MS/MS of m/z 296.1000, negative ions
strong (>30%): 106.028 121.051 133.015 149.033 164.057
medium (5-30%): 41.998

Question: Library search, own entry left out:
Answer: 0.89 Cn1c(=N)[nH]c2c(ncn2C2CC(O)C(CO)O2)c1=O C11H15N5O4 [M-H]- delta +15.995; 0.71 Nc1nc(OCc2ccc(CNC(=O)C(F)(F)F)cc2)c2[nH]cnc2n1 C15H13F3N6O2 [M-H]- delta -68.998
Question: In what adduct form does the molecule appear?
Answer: [M-H]-
Question: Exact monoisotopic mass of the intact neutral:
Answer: 297.1073
Question: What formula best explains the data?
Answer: C11H15N5O5
Question: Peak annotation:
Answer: 121.051 C4H9O4-, 106.028 C4H2N4-, 41.998 CNO-
Question: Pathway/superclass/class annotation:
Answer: Carbohydrates > Nucleosides > Purine nucleos(t)ides
Question: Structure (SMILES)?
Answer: n1cn(C2OC(CO)C(O)C2O)c2[nH]c(NC)nc(=O)c12
Question: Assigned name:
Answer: N2-methyl-guanosine
Question: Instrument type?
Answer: Orbitrap ID-X
Question: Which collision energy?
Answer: 60% (normalized)
